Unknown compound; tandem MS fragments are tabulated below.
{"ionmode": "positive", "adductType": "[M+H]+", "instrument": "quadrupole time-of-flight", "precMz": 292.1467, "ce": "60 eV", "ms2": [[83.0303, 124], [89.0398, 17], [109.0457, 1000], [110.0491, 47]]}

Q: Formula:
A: C15H18FN3O2
Q: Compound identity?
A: 4-(2-fluorophenyl)-2-methyl-N-[(3-methyl-1,2,4-oxadiazol-5-yl)methyl]butanamide
Q: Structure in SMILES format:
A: Cc1noc(CNC(=O)C(C)CCc2ccccc2F)n1
